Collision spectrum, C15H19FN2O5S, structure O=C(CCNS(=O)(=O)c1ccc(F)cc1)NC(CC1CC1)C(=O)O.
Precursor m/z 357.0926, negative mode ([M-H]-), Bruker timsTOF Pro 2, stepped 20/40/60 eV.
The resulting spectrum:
W (below 5%):
79.981 [H2NO2S-]
M (5-30%):
110.041; 128.072 [C6H10NO2-]; 138.092 [C8H12NO-]; 357.093 [C15H18FN2O5S-]
S (above 30% of base peak):
174.003 [C6H5FNO2S-]; 182.082 [C9H12NO3-]
